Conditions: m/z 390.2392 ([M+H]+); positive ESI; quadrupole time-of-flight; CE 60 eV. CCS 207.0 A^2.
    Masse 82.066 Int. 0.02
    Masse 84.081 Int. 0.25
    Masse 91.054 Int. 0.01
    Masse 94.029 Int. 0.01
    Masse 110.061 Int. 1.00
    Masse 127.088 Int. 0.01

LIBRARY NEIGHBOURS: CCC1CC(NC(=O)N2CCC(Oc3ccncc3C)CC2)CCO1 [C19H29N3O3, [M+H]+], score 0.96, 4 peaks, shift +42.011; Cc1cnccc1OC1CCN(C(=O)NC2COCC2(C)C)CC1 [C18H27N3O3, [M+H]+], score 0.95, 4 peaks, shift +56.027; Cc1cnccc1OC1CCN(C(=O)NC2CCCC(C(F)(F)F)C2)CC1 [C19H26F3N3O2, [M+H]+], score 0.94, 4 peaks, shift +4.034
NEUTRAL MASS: 389.2315
CANDIDATE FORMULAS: C21H31N3O4 (+1.2 ppm), C20H36ClNO4 (-3.5 ppm), C19H30F3N3O2 (+7.5 ppm), C13H32FN5O7 (+8.6 ppm); 42 CHNOPSFCl formulas within 10 ppm
FORMULA: C21H31N3O4
FRAGMENTS: 110.061 C6H8NO+, 84.081 C5H10N+
GROUPS: urea; pyridine; piperidine
SMILES: C1C(NC(=O)N2CCC(Oc3ccncc3C)CC2)CCOC12CCOCC2
